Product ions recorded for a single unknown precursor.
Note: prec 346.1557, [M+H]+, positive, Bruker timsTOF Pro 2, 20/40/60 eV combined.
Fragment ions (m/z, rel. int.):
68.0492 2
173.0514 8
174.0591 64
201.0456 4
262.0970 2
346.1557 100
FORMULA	C18H20FN3O3
SMILES	COCC1CC(OC)CN1C(=O)c1ccc(-c2cncnc2)cc1F
